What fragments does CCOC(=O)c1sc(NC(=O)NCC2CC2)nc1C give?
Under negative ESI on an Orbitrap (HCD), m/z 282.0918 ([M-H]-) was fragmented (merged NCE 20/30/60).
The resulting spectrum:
strong (>30%): 185.038 [C7H9N2O2S-] 138.997 [C5H3N2OS-]
medium (5-30%): 111.002 [C4H3N2S-] 282.091 [C12H16N3O3S-]
weak (<5%): 97.970 144.012 [C5H6NO2S-] 83.991
